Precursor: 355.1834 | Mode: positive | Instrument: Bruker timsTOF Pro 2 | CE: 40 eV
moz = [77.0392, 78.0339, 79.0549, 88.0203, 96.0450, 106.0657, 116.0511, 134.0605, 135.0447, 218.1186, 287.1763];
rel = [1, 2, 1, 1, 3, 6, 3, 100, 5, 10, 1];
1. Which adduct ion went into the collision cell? [M+H]+
2. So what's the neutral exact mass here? 354.1755
3. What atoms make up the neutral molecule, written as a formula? C18H24F2N2O3
4. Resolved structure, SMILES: Cc1cc(C(=O)N2CCC(OC(F)F)C2)ccc1NC(=O)CC(C)C
